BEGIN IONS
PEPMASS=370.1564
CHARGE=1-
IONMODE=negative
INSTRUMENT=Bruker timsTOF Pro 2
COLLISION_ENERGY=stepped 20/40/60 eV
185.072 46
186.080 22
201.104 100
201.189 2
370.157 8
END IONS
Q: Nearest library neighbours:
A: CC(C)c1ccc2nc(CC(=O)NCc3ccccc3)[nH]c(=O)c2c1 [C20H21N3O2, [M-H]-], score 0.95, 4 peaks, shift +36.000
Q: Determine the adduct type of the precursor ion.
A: [M-H]-
Q: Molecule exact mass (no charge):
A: 371.1634
Q: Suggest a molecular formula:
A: C23H21N3O2
Q: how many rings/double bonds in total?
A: 15
Q: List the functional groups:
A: amide; benzene ring; pyrimidine
Q: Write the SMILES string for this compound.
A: CC(C)c1ccc2nc(CC(=O)Nc3cccc4ccccc34)[nH]c(=O)c2c1
